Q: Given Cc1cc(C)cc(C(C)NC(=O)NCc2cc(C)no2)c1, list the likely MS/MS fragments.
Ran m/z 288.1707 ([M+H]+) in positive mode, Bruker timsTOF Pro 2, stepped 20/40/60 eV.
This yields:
- 133.1022 (100)
- 105.0707 (18)
- 156.0777 (14)
- 91.0550 (10)
- 131.0865 (10)
- 117.0707 (9)
- 115.0547 (8)
- 118.0784 (6)
- 96.0450 (3)
- 72.0450 (2)
- 103.0551 (2)
- 77.0391 (2)
- 288.1713 (2)
- 79.0547 (2)
